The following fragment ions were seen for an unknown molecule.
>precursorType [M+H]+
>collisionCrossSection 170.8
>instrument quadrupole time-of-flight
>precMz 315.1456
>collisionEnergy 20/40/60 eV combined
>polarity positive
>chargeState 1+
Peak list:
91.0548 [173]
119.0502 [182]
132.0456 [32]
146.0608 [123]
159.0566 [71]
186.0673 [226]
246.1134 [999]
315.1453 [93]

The [M+H]+ assignment implies a neutral mass of 315.1456 - 1.0073 = 314.1383 Da.
Candidates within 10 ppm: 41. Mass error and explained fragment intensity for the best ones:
C9H18N10OS -0.8 ppm, 100%
C16H18N4O3 +1.4 ppm, 100%
C13H19FN4O4 -2.3 ppm, 100%
Rather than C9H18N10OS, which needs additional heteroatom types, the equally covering C16H18N4O3 is selected (+1.4 ppm, RDBE 10).
Diagnostic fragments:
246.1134 C14H16NO3+, loss of C2H3N3
186.0673 C10H8N3O+, loss of C6H11NO2
146.0608 C9H8NO+, loss of C7H11N3O2
132.0456 C8H6NO+, loss of C8H13N3O2
119.0502 C8H7O+, loss of C8H12N4O2
91.0548 C7H7+, loss of C9H12N4O3; benzyl/tropylium
Bond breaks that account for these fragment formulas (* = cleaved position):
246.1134 *Cc1ccccc1C(=O)N1CCC(C)(C(=O)O)C1
186.0673 *C(=O)c1ccccc1Cn1cncn1
119.0502 *Cc1ccccc1C(*)=O
91.0548 *Cc1ccccc1*
Spectrum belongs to 3-methyl-1-{2-[(1H-1,2,4-triazol-1-yl)methyl]benzoyl}pyrrolidine-3-carboxylic acid (C16H18N4O3); structure given as CC1(C(=O)O)CCN(C(=O)c2ccccc2Cn2cncn2)C1.
